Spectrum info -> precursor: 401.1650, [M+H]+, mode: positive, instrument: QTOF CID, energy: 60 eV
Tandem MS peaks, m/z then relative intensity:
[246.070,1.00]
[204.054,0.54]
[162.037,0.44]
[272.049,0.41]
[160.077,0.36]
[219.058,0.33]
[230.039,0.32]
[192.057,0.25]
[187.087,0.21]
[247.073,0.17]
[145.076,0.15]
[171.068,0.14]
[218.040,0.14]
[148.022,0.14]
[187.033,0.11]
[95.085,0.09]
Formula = C20H24N4O3S
Smiles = C1(=O)CCc2cc(-c3csc(NC(=O)NCC4(C)CCOCC4)n3)ccc2N1
